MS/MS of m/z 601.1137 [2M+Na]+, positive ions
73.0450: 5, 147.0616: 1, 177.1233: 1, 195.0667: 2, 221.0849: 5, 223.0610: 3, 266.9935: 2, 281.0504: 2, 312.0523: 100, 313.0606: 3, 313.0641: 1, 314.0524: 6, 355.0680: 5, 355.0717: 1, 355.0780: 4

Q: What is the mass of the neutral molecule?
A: 289.0620
Q: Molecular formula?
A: C11H15NO6S
Q: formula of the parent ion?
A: C22H30N2NaO12S2+
Q: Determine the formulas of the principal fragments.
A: 312.0523 C11H15NNaO6S+
Q: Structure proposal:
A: COCC1(C(=O)O)CCCN1S(=O)(=O)c1ccco1
Q: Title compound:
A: 1-(furan-2-sulfonyl)-2-(methoxymethyl)pyrrolidine-2-carboxylic acid
Q: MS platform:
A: Bruker timsTOF Pro 2
Q: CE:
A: stepped 20/40/60 eV
Q: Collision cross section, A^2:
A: 230.0
